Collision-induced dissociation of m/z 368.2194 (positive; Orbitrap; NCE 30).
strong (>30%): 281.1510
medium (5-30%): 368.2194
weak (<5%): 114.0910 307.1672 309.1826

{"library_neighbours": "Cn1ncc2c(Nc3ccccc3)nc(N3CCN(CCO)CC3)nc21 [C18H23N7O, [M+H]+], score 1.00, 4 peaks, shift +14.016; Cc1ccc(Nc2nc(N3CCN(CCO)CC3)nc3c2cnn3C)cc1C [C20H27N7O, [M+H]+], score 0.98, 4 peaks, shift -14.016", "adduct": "[M+H]+", "neutral_mass": "367.2121", "formula": "C19H25N7O", "smiles": "Cc1ccccc1Nc1nc(N2CCN(CCO)CC2)nc2c1cnn2C"}
